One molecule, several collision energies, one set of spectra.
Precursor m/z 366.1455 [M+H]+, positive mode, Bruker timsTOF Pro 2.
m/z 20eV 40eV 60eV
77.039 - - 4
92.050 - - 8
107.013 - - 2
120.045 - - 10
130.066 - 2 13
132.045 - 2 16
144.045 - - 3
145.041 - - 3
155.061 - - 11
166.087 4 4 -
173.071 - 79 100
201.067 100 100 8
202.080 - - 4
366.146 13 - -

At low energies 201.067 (C11H9N2O2+) dominates the spectrum; 173.071 (C10H9N2O+) does so at high energies.
{"fragments": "201.067 C11H9N2O2+, 173.071 C10H9N2O+, 155.061 C10H7N2+, 132.045 C8H6NO+, 130.066 C9H8N+", "formula": "C20H19N3O4", "smiles": "O=C(CCc1nc2ccccc2c(=O)[nH]1)Nc1ccc2c(c1)OCCCO2"}
